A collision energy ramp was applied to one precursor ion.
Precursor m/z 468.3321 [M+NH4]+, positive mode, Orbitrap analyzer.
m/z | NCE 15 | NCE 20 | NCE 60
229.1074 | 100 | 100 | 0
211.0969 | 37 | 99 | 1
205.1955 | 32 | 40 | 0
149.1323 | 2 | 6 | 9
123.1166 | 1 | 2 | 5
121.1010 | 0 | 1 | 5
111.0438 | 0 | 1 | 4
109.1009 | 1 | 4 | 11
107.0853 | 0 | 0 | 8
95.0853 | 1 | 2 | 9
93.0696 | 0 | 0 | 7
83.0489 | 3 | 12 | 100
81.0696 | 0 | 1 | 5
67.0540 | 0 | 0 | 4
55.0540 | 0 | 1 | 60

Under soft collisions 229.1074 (C11H17O5+) leads; under hard collisions 83.0489 (C5H7O+) leads.
Formula	C26H42O6
Smiles	C=C1CCCC2(C)CCC(C(C)(C)OC3OC(C)C(O)C(O)C3OC(=O)C(C)=CC)CC12
